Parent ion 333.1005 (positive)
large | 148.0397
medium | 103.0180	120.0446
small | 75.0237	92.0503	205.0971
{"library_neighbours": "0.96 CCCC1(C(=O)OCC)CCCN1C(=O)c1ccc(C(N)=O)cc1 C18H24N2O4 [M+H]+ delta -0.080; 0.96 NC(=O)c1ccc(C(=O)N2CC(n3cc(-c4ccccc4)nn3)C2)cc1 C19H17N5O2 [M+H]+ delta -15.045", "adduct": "[M+H]+", "formula": "C17H17ClN2O3", "fragments": "148.0397 C8H6NO2+, 120.0446 C7H6NO+, 103.0180 C7H3O+", "smiles": "CC(CNC(=O)c1ccc(C(N)=O)cc1)Oc1ccccc1Cl", "instrument": "Bruker timsTOF Pro 2", "collision_energy": "40 eV", "ccs": "180.1"}
